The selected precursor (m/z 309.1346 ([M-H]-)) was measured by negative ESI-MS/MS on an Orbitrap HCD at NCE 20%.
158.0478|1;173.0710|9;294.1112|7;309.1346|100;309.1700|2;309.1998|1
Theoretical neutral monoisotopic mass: 310.1430. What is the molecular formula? C17H18N4O2. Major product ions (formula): 294.1112 C16H14N4O2-, 173.0710 C10H9N2O-. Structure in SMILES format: COc1ccc(-c2[nH]ncc2C(=O)NCCn2cccc2)cc1.
